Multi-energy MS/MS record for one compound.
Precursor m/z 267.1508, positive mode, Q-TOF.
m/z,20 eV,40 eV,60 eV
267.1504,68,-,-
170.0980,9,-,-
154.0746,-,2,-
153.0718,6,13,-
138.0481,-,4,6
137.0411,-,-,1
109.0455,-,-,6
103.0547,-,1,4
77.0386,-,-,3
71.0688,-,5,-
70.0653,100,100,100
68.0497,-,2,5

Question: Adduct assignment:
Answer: [M+H]+
Question: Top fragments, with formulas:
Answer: 153.0718 C9H10FO+, 70.0653 C4H8N+
Question: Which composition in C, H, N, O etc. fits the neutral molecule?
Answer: C14H19FN2O2
Question: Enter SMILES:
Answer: COc1cc(CCNC(=O)C2CCCN2)ccc1F
Question: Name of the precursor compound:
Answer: N-[2-(4-fluoro-3-methoxyphenyl)ethyl]pyrrolidine-2-carboxamide
